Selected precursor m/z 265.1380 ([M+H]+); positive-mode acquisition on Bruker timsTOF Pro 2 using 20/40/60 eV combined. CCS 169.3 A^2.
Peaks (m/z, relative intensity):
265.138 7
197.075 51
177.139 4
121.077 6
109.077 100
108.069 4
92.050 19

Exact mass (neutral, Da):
264.1296
Name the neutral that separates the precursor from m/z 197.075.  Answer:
C5H8
Suggest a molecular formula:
C14H20N2OS
From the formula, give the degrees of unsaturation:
6
Best-matching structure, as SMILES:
CSCC(=O)Nc1cccc(NC2CCCC2)c1
